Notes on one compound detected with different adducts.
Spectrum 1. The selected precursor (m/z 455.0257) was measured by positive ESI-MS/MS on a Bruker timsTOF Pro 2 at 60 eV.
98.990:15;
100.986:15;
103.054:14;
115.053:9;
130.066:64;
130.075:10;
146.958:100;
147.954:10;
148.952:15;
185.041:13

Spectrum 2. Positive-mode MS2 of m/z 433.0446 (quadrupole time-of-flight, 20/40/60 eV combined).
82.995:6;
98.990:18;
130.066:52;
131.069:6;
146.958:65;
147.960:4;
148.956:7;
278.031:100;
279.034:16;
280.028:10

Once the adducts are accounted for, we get 432.0365 from 455.0257 as [M+Na]+, 432.0373 from 433.0446 as [M+H]+.
1. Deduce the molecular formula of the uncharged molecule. C20H17ClN2O3S2
2. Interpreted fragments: from the [M+Na]+ precursor, 146.958 C4H3O2S2+; 130.066 C9H8N+; 115.053 C9H7+; 103.054 C8H7+
3. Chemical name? N-(2-chlorophenyl)-2-(thiophene-2-sulfonyl)-1,2,3,4-tetrahydroisoquinoline-3-carboxamide
4. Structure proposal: c1cccc2c1CC(C(=O)Nc1ccccc1Cl)N(S(=O)(=O)c1cccs1)C2
